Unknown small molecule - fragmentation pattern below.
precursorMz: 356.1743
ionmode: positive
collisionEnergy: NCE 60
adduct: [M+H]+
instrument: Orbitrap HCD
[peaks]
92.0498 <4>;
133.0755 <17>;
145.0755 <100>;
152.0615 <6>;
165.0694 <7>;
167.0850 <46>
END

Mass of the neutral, [M+H]+ basis: 356.1743 - 1.0073 = 355.1670 Da
Entry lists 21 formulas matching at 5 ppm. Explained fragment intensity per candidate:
C16H18FN9 +0.3 ppm, 98%
C18H21F4N3 -0.4 ppm, 94%
C13H19F2N9O -2.9 ppm, 94%
C23H21N3O -4.1 ppm, 98%
C15H22FN5O4 +4.1 ppm, 69%
C23H21N3O and C16H18FN9 explain the fragments about equally well. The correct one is C23H21N3O (-4.1 ppm, RDBE 15).
Assigned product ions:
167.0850 C13H11+, loss of C10H11N3O
165.0694 C13H9+, loss of C10H13N3O
145.0755 C9H9N2+, loss of C14H13NO
133.0755 C8H9N2+, loss of C15H13NO
Substructures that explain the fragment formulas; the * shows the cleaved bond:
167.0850 *C(c1ccccc1)c1ccccc1
165.0694 *C(c1ccccc1)c1ccccc1
145.0755 *CCc1nc2ccccc2[nH]1
133.0755 *Cc1nc2ccccc2[nH]1
This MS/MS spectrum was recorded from O=C(NCCc1nc2ccccc2[nH]1)C(c1ccccc1)c1ccccc1, which has the formula C23H21N3O.
